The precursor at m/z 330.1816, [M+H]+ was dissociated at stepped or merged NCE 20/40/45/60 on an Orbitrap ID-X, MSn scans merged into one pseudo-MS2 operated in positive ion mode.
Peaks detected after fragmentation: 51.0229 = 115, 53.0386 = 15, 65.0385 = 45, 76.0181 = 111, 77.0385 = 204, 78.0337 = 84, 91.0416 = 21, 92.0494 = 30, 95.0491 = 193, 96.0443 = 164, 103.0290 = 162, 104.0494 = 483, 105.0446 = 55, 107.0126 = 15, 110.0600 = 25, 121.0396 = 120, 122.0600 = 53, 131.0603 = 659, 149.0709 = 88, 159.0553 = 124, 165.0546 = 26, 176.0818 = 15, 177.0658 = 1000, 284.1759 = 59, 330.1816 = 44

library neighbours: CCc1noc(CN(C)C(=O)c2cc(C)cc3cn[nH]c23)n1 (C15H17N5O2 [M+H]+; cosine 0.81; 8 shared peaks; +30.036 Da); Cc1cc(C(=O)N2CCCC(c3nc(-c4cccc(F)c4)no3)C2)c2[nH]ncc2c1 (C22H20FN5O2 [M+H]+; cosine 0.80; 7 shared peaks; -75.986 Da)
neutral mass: 329.1739
formula: C18H23N3O3
smiles: c1cc(C)n2cc(C(=O)N3CCCC(C(C)(C)C(=O)O)C3)nc2c1
